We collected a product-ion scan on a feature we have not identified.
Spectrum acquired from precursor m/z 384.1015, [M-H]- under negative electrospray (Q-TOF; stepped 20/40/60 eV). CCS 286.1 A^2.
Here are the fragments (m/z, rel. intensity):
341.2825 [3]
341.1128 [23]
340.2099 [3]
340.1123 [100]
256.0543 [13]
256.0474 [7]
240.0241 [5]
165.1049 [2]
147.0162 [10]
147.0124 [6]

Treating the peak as [M-H]- leaves a neutral of 384.1015 + 1.0073 = 385.1088 Da.
Elemental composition C19H19N3O4S (-2.2 ppm, RDBE 12), picked from 139 formulas within 10 ppm.
Can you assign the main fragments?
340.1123 C18H18N3O2S-, loss of carbon dioxide (CO2)
256.0543 C13H10N3OS-, loss of C6H8O3
240.0241 C12H6N3OS-, loss of C7H12O3
147.0162 C8H5NS-, loss of C11H13N2O4
Fragment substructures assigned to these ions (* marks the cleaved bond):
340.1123 *c1cc2cc(NC(=O)c3cnn(C4CCOCC4)c3C)ccc2s1
256.0543 *c1cc2cc(NC(=O)c3cnn(*)c3C)ccc2s1
147.0162 *Nc1ccc2sc(*)cc2c1
Verdict: c1(C)c(C(=O)Nc2ccc3sc(C(=O)O)cc3c2)cnn1C1CCOCC1 (formula C19H19N3O4S).
